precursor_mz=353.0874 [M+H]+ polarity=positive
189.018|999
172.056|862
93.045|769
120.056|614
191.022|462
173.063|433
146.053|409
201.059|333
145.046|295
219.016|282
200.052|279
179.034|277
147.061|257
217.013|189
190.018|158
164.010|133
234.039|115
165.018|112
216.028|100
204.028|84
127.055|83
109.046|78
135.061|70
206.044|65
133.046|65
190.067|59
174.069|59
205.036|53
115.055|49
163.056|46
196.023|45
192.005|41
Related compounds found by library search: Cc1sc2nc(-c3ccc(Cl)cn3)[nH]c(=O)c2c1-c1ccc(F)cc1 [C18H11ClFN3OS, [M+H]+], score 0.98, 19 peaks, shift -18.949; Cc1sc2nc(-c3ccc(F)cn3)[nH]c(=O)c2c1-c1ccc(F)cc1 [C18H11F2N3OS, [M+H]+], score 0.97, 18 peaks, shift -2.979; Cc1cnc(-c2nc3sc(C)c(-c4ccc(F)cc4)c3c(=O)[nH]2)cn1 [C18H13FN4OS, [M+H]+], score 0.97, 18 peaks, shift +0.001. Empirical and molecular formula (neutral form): C18H13FN4OS. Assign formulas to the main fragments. 109.046 C7H6F+; 93.045 C5H5N2+. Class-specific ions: 109.046 = fluorobenzyl. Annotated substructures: benzene ring; thiophene; pyrimidine; aryl fluoride. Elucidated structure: c1(C)sc2nc(-c3nccc(C)n3)[nH]c(=O)c2c1-c1ccc(F)cc1. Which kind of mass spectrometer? Bruker timsTOF Pro 2. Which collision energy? 60 eV. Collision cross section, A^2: 182.4.
